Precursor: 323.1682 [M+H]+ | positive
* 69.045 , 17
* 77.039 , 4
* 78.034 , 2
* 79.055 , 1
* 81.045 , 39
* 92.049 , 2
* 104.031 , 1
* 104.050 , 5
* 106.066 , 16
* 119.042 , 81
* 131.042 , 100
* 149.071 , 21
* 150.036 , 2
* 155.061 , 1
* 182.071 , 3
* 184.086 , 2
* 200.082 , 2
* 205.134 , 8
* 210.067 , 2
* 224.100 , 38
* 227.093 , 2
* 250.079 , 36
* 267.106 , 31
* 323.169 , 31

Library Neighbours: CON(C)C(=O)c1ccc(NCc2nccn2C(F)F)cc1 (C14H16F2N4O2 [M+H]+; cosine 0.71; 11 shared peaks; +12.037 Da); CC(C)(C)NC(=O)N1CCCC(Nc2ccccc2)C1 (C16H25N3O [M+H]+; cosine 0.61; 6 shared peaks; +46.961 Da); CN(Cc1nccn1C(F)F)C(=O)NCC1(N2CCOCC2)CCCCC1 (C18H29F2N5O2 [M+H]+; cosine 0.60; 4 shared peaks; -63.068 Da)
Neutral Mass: 322.1605
Formula: C16H20F2N4O
Neutral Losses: C4H8 (butene) to 267.106
Smiles: CC(C)(C)NC(=O)c1ccc(NCc2nccn2C(F)F)cc1
Instrument: Bruker timsTOF Pro 2
Collision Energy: stepped 20/40/60 eV
Ccs: 183.3
